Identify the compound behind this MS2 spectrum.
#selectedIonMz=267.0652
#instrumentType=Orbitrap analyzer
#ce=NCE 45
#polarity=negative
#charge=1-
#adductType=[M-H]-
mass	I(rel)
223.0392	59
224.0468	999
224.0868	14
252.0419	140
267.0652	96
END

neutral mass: 268.0736
precursor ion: C16H11O4-
fragments: 252.0419 C15H8O4-, 224.0468 C14H8O3-, 223.0392 C14H7O3-
neutral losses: CH3 (a methyl radical) to 252.0419
formula: C16H12O4
rdbe: 11
class: Anthracenes
np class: Polyketides / Polycyclic aromatic polyketides
groups: ketone; phenol; methoxy; benzene ring
name: Rubiadin 1-methyl ether
smiles: COc1c(C)c(O)cc2c1C(=O)c1ccccc1C2=O
reported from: Morinda lucida, Morinda citrifolia, Gynochthodes officinalis, Prismatomeris tetrandra and 7 more
